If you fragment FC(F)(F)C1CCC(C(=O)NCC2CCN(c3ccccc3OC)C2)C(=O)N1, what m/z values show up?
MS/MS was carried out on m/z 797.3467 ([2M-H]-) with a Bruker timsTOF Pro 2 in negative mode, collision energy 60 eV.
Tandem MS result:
- INTENSE (above 30% of base peak): 126.036 [C6H5FNO-] 146.042 [C6H6F2NO-] 166.048 [C6H7F3NO-] 398.170 [C19H23F3N3O3-]
- FAINT (below 5%): 147.040 149.022 [C6H4F3O-] 172.022
Ion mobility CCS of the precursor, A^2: 262.7
